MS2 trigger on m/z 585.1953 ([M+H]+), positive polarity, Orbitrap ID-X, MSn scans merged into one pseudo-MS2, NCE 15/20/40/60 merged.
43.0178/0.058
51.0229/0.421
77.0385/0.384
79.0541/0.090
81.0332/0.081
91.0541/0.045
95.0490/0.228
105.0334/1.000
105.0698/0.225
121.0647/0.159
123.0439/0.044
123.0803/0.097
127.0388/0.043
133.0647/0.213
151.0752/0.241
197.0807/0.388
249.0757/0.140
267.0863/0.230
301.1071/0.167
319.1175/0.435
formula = C30H32O12
fragments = 319.1175 C17H19O6+, 105.0334 C7H5O+, 51.0229 C4H3+
np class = Terpenoids > Monoterpenoids > Pinane monoterpenoids
smiles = CC12CC(O)C3CC1(OC1OC(COC(=O)c4ccccc4)C(O)C(O)C1O)C3(COC(=O)c1ccccc1)C(=O)O2
name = Benzoylalbiflorin
main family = Paeoniaceae
